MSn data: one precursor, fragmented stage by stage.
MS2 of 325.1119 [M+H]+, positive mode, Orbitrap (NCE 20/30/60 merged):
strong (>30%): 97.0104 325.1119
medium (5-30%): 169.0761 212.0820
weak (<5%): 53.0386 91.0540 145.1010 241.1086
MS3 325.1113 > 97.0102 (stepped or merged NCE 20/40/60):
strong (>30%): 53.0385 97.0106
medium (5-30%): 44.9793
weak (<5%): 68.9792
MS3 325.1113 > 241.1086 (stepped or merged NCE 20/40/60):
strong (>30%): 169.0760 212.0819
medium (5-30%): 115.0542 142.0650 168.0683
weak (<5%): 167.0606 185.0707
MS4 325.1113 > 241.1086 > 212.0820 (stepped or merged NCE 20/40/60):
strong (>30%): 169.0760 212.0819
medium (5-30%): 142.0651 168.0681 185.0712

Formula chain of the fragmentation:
C17H17N4OS+ -(C12H12N4O)-> C5H5S+
C17H17N4OS+ -(C4H4S)-> C13H13N4O+ -(CH3N)-> C12H10N3O+
formula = C17H16N4OS
smiles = O=C(NCc1cccs1)NCc1cccnc1-c1cccnc1
